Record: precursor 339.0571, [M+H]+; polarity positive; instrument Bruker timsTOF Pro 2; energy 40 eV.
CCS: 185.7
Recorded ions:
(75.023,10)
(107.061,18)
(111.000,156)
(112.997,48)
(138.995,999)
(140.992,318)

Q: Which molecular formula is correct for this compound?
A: C15H15ClN2O3S
Q: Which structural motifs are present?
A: amide; aniline nitrogen; sulfonamide; benzene ring; aryl chloride
Q: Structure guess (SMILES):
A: N(C(=O)c1cccc(Cl)c1)c1ccc(NS(=O)(=O)CC)cc1
